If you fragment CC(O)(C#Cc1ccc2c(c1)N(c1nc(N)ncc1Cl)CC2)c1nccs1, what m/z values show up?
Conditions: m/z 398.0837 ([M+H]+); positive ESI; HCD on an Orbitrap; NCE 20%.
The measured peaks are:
Tall (30-100%): 380.074 271.075 | Medium (5-30%): 128.017 313.086 398.084 86.006 273.054 152.017 | Short (0-5%): 365.104
